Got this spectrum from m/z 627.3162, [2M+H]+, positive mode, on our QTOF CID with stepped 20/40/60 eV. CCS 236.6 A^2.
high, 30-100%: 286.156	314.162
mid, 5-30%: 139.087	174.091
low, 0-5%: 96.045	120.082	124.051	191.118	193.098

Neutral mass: 313.1539. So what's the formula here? C16H19N5O2. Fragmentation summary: 314.162 C16H20N5O2+; 191.118 C11H15N2O+; 174.091 C11H12NO+; 139.087 C7H11N2O+; 120.082 C8H10N+. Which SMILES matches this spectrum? CC1CC(NC(=O)Cc2cnnn2C)C(=O)N1c1ccccc1.
